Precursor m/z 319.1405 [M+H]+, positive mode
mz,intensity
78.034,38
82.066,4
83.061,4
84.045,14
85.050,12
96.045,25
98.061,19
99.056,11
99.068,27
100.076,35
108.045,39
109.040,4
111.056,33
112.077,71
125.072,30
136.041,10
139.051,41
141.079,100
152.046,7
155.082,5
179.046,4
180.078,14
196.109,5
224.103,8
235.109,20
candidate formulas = C15H18N4O4 (+1.3 ppm), C13H23FN4S2 (-5.0 ppm), C11H24ClFN2O5 (-8.0 ppm), C9H23ClN4O6 (+8.2 ppm), C10H24F2N4OS2 (-8.6 ppm); 44 CHNOPSFCl formulas within 10 ppm
formula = C15H18N4O4
precursor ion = C15H19N4O4+
name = 1-[(2R,3S)-2-methyl-3-(3-methyl-1,2,4-oxadiazol-5-yl)morpholin-4-yl]-2-(pyridin-3-yloxy)ethan-1-one
smiles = n1c(C)noc1C1C(C)OCCN1C(=O)COc1cccnc1
instrument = Bruker timsTOF Pro 2
collision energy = 40 eV
ccs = 169.9
